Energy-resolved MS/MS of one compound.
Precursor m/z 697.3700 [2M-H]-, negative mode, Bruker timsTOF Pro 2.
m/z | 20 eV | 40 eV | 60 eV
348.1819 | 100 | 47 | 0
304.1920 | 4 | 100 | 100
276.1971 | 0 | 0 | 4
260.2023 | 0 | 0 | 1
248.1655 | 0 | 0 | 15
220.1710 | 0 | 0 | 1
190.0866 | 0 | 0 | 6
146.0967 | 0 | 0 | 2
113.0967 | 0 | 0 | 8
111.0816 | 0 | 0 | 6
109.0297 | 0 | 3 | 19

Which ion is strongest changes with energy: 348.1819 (C19H26NO5-) at the low end, 304.1920 (C18H26NO3-) at the high end.
Fragments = 348.1819 C19H26NO5-; 304.1920 C18H26NO3-; 248.1655 C15H22NO2-; 109.0297 C6H5O2-
Formula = C19H27NO5
Name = 3-methyl-5-{4-[(4-methylcyclohexyl)oxy]piperidine-1-carbonyl}furan-2-carboxylic acid
Smiles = Cc1cc(C(=O)N2CCC(OC3CCC(C)CC3)CC2)oc1C(=O)O
